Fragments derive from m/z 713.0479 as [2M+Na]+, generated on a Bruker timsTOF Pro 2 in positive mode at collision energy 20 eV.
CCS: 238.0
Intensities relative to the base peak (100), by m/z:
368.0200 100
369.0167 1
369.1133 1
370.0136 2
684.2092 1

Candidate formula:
C14H13F2NO3S2
Precursor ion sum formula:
C28H26F4N2NaO6S4+
Number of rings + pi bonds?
8
